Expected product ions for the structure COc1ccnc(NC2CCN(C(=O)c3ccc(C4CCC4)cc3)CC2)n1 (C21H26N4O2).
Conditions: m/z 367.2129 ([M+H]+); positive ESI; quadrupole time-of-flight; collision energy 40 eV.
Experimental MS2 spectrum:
103.0544  6 C8H7+
131.0496  94 C9H7O+
159.0809  100 C11H11O+
